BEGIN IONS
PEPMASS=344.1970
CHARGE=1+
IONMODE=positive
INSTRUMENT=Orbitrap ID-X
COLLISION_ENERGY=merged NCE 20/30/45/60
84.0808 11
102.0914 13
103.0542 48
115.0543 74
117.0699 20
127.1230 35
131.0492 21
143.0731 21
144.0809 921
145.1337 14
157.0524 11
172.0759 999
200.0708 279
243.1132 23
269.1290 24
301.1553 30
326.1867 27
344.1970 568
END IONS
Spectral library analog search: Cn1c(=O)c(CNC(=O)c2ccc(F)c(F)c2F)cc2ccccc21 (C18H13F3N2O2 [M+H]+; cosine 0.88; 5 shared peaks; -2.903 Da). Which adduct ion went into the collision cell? [M+H]+. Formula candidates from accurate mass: C19H25N3O3 (+0.4 ppm), C11H27ClFN7O2 (-0.5 ppm), C9H26FN9O2S (-4.9 ppm); 21 CHNOPSFCl formulas within 5 ppm. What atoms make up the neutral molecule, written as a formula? C19H25N3O3. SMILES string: N1(C(=O)c2c(C)c(=O)n(C)c3ccccc23)CCN(CC(C)O)CC1.
